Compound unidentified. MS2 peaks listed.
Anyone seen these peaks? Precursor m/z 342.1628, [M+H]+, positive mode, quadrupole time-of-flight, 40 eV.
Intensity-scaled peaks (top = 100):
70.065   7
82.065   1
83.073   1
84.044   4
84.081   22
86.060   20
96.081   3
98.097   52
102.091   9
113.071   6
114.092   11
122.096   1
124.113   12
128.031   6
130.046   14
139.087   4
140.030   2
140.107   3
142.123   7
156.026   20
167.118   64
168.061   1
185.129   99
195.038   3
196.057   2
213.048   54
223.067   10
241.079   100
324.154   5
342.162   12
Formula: C16H21F2N3O3
Smiles: c1(NC(=O)C(=O)NCCCN2CCC(O)CC2)ccc(F)c(F)c1
Name: N'-(3,4-difluorophenyl)-N-[3-(4-hydroxypiperidin-1-yl)propyl]ethanediamide
